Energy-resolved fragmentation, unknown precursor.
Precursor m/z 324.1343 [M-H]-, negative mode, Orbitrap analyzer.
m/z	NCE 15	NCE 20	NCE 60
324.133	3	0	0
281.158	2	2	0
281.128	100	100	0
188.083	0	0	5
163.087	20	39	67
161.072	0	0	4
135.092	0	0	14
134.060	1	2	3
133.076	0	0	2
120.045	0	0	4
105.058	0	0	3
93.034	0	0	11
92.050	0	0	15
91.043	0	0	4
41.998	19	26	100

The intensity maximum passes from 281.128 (C17H17N2O2-) at low energy to 41.998 (CNO-) at high energy.
formula: C18H19N3O3
smiles: c12ccccc1OCC2NC(=O)Nc1cccc(C(=O)N(C)C)c1
